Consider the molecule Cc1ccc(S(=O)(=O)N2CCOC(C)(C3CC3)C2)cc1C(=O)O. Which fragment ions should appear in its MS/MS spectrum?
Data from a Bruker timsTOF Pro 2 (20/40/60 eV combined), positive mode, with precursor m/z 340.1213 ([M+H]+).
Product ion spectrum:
mz 81.0699 intensity 1000 "C6H9+"
mz 98.0604 intensity 193 "C5H8NO+"
mz 108.0812 intensity 142 "C7H10N+"
mz 110.0966 intensity 915 "C7H12N+"
mz 126.0917 intensity 675 "C7H12NO+"
mz 140.1078 intensity 618 "C8H14NO+"
mz 141.1146 intensity 622 "C8H15NO+"
mz 298.0746 intensity 272 "C13H16NO5S+"
CCS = 175.0
